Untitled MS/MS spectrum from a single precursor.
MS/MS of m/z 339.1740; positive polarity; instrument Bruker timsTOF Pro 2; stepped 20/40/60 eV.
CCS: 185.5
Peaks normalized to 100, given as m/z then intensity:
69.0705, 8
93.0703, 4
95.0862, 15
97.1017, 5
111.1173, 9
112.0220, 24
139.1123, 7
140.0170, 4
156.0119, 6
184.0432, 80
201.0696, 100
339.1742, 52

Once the [M+H]+ adduct is accounted for, M = 339.1740 - 1.0073 = 338.1667 Da.
Filtering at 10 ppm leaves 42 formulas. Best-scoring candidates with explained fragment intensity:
C17H26N2O3S +0.9 ppm, 100%
C11H27N6O2PS +4.0 ppm, 100%
C10H23FN8O2S +5.5 ppm, 100%
Coverage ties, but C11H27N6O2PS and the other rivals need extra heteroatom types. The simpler C17H26N2O3S is right (+0.9 ppm; RDBE 6).
Product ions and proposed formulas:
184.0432 C8H10NO2S+, loss of C9H17NO
156.0119 C6H6NO2S+, loss of C11H21NO
139.1123 C9H15O+, loss of C8H12N2O2S
112.0220 C5H6NS+, loss of C12H21NO3
111.1173 C8H15+, loss of C9H12N2O3S
95.0862 C7H11+, loss of C10H16N2O3S
69.0705 C5H9+, loss of C12H18N2O3S
Matched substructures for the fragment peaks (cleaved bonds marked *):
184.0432 *Cc1nc(CC(=O)OCC)cs1
139.1123 *C(=O)CC1CCCCC1C
112.0220 *Cc1csc(C*)n1
111.1173 *CC1CCCCC1C
The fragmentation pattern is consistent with CCOC(=O)Cc1csc(CNC(=O)CC2CCCCC2C)n1, formula C17H26N2O3S.
This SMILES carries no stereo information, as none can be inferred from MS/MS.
